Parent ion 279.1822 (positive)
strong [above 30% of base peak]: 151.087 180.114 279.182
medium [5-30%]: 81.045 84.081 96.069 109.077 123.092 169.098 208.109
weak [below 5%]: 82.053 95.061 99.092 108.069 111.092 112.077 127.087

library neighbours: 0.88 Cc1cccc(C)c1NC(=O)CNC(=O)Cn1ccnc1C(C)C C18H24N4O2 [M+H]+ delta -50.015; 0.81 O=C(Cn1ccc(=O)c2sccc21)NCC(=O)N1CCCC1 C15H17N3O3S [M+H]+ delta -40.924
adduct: [M+H]+
candidate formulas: C14H22N4O2 (+2.3 ppm), C12H27N2O3P (-3.6 ppm), C14H30OS2 (+4.0 ppm); 8 CHNOPSFCl formulas within 10 ppm
formula: C14H22N4O2
neutral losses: C4H9N (pyrrolidine) to 208.109
smiles: CCCc1nccn1CC(=O)NCC(=O)N1CCCC1
instrument: Bruker timsTOF Pro 2
collision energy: stepped 20/40/60 eV
ccs: 168.9
